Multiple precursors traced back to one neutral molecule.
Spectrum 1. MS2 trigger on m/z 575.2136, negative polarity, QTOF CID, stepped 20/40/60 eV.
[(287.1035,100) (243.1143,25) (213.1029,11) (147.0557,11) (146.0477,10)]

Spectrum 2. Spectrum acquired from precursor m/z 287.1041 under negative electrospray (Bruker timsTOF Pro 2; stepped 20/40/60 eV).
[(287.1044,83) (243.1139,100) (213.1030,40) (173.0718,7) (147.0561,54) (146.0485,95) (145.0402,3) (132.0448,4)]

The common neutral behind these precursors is 288.1104 from 575.2136 as [2M-H]-, 288.1114 from 287.1041 as [M-H]-.
formula	C15H16N2O4
fragments	from the [M-H]- precursor, 243.1139 C14H15N2O2-; 213.1030 C13H13N2O-; 173.0718 C10H9N2O-; 147.0561 C8H7N2O-; 146.0485 C8H6N2O-
smiles	Cc1cccc2nc(N3CC4COCC4(C(=O)O)C3)oc12
